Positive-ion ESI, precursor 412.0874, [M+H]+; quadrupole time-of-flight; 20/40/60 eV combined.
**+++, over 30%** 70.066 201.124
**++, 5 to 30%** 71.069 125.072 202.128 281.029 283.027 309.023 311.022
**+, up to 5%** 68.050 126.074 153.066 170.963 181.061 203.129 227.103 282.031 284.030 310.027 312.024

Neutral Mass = 411.0794
Precursor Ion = C17H23BrN3O4+
Formula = C17H22BrN3O4
Groups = ester; amide; urea; benzene ring; pyrrolidine; aryl bromide
Smiles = CCOC(=O)CNC(=O)C1CCCN1C(=O)NCc1cccc(Br)c1
Name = ethyl 2-{[(2S)-1-{[(3-bromophenyl)methyl]carbamoyl}pyrrolidin-2-yl]formamido}acetate
